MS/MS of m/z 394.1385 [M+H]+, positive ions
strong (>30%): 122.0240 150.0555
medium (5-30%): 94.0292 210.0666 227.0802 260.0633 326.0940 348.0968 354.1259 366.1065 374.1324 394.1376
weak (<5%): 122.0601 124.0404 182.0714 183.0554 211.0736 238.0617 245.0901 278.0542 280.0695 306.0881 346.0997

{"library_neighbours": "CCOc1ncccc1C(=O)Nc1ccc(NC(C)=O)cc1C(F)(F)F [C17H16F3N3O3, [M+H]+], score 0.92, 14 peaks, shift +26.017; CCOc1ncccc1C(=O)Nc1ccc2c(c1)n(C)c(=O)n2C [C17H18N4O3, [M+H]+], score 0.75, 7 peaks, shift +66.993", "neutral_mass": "393.1300", "formula": "C19H18F3N3O3", "neutral_losses": "FH (hydrogen fluoride) to 374.1324; C2H4 (ethylene) to 366.1065; C2H6O (ethanol) to 348.0968", "smiles": "c1ccc(C(=O)Nc2ccc(NC(=O)C3CC3)cc2C(F)(F)F)c(OCC)n1", "name": "N-[4-cyclopropaneamido-2-(trifluoromethyl)phenyl]-2-ethoxypyridine-3-carboxamide", "instrument": "Bruker timsTOF Pro 2", "collision_energy": "20/40/60 eV combined", "ccs": "190.3"}
